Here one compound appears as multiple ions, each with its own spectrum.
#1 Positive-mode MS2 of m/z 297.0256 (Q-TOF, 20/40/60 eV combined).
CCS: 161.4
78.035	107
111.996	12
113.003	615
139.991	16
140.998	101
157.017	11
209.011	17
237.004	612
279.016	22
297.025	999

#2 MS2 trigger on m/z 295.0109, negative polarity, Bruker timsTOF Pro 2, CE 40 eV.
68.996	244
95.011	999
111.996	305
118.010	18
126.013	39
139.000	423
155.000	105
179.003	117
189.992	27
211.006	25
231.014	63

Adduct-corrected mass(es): 296.0183 from 297.0256 as [M+H]+, 296.0182 from 295.0109 as [M-H]-.
Question: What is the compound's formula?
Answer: C10H8ClF3N2O3
Question: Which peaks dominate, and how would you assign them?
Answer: from the [M+H]+ precursor, 237.004 C8H5ClF3N2O+
Question: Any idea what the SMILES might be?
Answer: O=C(O)CC(NC(=O)c1ccncc1Cl)C(F)(F)F
Question: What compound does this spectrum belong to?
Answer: 3-[(3-chloropyridin-4-yl)formamido]-4,4,4-trifluorobutanoic acid
